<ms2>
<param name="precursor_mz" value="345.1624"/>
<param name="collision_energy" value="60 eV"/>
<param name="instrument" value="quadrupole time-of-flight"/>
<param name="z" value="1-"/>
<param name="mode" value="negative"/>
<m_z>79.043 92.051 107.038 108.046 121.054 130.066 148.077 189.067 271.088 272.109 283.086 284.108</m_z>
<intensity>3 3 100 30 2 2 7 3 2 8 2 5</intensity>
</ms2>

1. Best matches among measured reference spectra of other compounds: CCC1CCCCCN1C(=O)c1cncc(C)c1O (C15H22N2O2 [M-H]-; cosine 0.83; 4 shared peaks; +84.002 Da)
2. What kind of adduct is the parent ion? [M-H]-
3. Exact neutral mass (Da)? 346.1681
4. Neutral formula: C22H22N2O2
5. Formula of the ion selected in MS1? C22H21N2O2-
6. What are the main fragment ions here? 189.067 C10H9N2O2-; 108.046 C6H6NO-; 107.038 C6H5NO-
7. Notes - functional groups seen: amide; benzene ring; pyridine
8. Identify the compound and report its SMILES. Cc1cc(=O)c(C(=O)N(C2CC2)C(C)c2ccc3ccccc3c2)c[nH]1
